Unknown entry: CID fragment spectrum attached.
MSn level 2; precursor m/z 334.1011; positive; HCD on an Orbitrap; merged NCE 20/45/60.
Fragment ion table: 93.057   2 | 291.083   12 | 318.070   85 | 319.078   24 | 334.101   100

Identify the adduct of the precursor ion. [M+H]+. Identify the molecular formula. C19H15N3OS. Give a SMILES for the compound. COc1ccccc1-c1ccc(C#N)c(SCc2ccncc2)n1.
